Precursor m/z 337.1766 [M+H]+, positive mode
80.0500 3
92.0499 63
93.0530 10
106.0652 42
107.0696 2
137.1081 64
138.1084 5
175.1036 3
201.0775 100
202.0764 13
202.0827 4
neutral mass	336.1699
candidate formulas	C18H28N2S2 (-0.2 ppm), C16H30FO2PS (+1.5 ppm), C18H20N6O (-1.6 ppm), C15H23F3N2O3 (+9.7 ppm); 40 CHNOPSFCl formulas within 10 ppm
formula	C18H20N6O
fragments	201.0775 C10H9N4O+, 137.1081 C8H13N2+, 92.0499 C6H6N+
smiles	CC(c1ccccn1)N(C)C(=O)Nc1ccn(Cc2ccccn2)n1
instrument	Bruker timsTOF Pro 2
collision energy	20/40/60 eV combined
ccs	251.0
